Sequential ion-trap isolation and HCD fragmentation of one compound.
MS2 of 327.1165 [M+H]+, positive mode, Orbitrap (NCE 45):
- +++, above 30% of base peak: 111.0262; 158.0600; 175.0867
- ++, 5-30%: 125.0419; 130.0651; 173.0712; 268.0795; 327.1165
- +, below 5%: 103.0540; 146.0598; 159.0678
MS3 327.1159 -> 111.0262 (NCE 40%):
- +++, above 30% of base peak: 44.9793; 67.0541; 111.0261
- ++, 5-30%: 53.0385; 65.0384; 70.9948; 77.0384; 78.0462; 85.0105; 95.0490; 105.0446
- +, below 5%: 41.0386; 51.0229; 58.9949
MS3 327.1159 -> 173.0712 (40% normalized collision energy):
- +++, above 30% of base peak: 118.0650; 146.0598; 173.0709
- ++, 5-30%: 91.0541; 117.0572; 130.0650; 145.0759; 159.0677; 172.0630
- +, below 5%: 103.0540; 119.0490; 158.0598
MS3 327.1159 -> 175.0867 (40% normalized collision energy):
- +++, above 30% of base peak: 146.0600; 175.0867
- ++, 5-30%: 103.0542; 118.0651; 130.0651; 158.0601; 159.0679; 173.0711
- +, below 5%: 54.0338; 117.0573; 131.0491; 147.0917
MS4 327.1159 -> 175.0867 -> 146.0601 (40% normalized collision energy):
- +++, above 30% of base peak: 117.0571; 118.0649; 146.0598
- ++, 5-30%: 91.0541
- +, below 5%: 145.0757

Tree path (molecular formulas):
C18H19N2O2S+ -(C12H12N2O2)-> C6H7S+
C18H19N2O2S+ -(C8H10OS)-> C10H9N2O+
C18H19N2O2S+ -(C8H8OS)-> C10H11N2O+ -(CH3N)-> C9H8NO+
formula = C18H18N2O2S
smiles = Cc1ccsc1CCC(=O)NCc1cncc(-c2ccoc2)c1
